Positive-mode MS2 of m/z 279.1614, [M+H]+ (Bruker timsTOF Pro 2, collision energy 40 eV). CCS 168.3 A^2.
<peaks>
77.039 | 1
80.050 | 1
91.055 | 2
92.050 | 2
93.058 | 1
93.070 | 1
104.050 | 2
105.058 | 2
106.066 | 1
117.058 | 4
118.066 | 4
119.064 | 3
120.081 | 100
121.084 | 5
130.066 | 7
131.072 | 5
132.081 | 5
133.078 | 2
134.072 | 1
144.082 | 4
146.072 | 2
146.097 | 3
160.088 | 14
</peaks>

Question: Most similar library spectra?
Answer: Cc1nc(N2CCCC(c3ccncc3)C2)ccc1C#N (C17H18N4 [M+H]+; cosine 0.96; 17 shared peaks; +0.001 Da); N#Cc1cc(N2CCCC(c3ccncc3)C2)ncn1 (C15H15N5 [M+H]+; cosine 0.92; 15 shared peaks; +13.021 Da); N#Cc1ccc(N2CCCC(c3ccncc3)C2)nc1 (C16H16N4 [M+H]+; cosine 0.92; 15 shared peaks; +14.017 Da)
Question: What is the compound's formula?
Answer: C17H18N4
Question: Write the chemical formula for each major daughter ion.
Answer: 160.088 C9H10N3+; 132.081 C9H10N+; 131.072 C9H9N+; 130.066 C9H8N+; 120.081 C8H10N+
Question: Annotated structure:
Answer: N1(c2nc(C)ccc2C#N)CCCC(c2ccncc2)C1
